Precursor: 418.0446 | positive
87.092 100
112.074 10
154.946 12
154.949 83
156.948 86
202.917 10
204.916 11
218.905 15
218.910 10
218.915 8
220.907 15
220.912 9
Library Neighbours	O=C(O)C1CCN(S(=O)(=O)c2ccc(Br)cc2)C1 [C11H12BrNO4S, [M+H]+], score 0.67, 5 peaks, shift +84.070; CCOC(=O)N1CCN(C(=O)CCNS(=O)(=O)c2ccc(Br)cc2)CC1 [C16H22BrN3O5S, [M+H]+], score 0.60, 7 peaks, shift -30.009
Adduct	[M+H]+
Formula	C15H20BrN3O4S
Precursor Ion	C15H21BrN3O4S+
Fragments	218.910 C6H4BrO2S+, 154.949 C6H4Br+, 87.092 C4H11N2+
Groups	amide, sulfonamide, benzene ring, piperazine, aryl bromide
Smiles	CC(=O)N1CCN(C(=O)CCNS(=O)(=O)c2ccc(Br)cc2)CC1
Instrument	Bruker timsTOF Pro 2
Collision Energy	60 eV
Ccs	182.5
